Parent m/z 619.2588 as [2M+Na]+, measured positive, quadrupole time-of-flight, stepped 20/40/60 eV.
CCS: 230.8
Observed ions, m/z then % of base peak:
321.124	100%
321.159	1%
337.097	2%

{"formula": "C15H15FN6"}
